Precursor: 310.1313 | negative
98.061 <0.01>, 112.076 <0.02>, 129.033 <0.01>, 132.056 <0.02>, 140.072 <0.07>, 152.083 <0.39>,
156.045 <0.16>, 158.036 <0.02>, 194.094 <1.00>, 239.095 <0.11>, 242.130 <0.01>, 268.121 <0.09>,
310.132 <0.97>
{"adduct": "[M-H]-", "formula": "C16H17N5O2", "smiles": "CC(=O)N1CCC(C)(c2nc(-c3nccc4[nH]ccc34)no2)C1", "name": "1-[3-methyl-3-(3-{1H-pyrrolo[3,2-c]pyridin-4-yl}-1,2,4-oxadiazol-5-yl)pyrrolidin-1-yl]ethan-1-one", "instrument": "Bruker timsTOF Pro 2", "collision_energy": "stepped 20/40/60 eV", "ccs": "182.1"}
